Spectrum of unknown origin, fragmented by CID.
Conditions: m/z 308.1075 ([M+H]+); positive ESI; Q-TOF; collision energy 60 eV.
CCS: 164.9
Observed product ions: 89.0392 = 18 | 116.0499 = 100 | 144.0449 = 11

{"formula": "C14H17N3O3S", "smiles": "NS(=O)(=O)CC1CCN(C(=O)c2cccc3cc[nH]c23)C1"}
